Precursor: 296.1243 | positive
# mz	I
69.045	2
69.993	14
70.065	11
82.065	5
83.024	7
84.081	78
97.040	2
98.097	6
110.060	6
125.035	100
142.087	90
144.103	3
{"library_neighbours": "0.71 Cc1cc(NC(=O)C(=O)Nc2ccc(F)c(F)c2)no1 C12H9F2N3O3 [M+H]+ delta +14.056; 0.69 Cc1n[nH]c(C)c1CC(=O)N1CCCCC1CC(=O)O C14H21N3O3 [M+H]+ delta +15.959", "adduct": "[M+H]+", "formula": "C13H17N3O5", "fragments": "142.087 C7H12NO2+; 125.035 C5H5N2O2+; 110.060 C6H8NO+; 98.097 C6H12N+; 84.081 C5H10N+; 83.024 C3H3N2O+; 70.065 C4H8N+; 69.993 C2NO2+", "diagnostic_ions": "84.081 = tetrahydropyridinium (piperidine type)", "rdbe": "7", "smiles": "N(C(=O)C(=O)N1CCCCC1C(=O)OC)c1cc(C)on1", "instrument": "Bruker timsTOF Pro 2", "collision_energy": "40 eV", "ccs": "168.1"}
